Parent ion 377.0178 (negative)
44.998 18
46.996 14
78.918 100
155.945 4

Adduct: [M+HCOO]-
Formula: C12H17BrN2O2S
Precursor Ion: C13H18BrN2O4S-
Fragments: 78.918 Br-
Smiles: COC(CCSC)CNC(=O)c1cncc(Br)c1
Instrument: Orbitrap ID-X
Collision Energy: NCE 60%
